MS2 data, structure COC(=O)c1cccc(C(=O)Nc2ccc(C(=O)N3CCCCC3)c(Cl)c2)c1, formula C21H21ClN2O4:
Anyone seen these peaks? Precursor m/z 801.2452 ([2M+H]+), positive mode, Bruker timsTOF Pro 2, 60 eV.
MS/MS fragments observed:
big peaks (> 30 %): m/z 286.0268 401.1264
mid-size peaks (5–30 %): m/z 369.1003 316.0369
small peaks (≤ 5 %): m/z 216.1018 112.0759
Ion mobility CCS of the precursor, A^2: 282.1
